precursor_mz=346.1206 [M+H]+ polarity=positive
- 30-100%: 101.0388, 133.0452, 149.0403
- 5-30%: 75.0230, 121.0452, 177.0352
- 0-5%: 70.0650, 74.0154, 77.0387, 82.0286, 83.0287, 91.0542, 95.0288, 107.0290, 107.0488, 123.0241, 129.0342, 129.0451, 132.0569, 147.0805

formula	C17H16FN3O4
fragments	149.0403 C9H6FO+; 133.0452 C9H6F+; 101.0388 C8H5+
rdbe	11
smiles	C1Oc2ccc(F)cc2C=C1C(=O)N1CC(O)CC1c1nc(C)no1
name	(3S,5R)-1-(6-fluoro-2H-chromene-3-carbonyl)-5-(3-methyl-1,2,4-oxadiazol-5-yl)pyrrolidin-3-ol
instrument	Bruker timsTOF Pro 2
collision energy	60 eV
ccs	180.0
